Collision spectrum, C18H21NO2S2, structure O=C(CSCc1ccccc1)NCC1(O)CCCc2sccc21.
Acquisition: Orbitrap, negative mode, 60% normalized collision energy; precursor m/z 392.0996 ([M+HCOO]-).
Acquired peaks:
255.0381 / 7; 206.0636 / 7; 204.0476 / 24; 151.0220 / 3;
114.0554 / 19; 102.0011 / 3; 72.0448 / 3; 44.9976 / 100
